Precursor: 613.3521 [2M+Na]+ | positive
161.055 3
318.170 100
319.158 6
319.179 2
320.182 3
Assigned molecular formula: C14H22FN5O
Which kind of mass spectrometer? Bruker timsTOF Pro 2
Collision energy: stepped 20/40/60 eV
CCS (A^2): 237.5
